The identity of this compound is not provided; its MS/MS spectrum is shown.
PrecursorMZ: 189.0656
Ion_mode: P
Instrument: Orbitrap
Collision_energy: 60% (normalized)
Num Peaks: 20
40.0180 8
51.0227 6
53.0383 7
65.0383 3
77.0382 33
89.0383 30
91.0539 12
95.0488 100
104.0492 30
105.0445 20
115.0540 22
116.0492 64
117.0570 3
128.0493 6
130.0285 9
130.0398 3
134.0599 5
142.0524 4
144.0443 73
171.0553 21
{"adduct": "[M+H]+", "formula": "C10H8N2O2", "groups": "carboxylic acid, benzene ring, pyrazole", "smiles": "O=C(O)c1cn[nH]c1-c1ccccc1", "name": "3-phenyl-1H-pyrazole-4-carboxylic acid"}
